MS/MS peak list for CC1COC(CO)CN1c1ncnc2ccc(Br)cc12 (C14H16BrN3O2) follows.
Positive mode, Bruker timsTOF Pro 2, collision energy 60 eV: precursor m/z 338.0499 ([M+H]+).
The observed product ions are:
strong (over 30%) at m/z 130.0532 [C8H6N2+], 144.0687, 155.0610 [C10H7N2+], 157.0642, 206.9556 [C8H4BrN2+], 208.9709 [C8H6BrN2+], 222.9869, 225.9835, 235.9820 [C9H7BrN3+].
medium (5 to 30%) at m/z 117.0578, 183.0790, 236.9829.
Collision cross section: 166.1
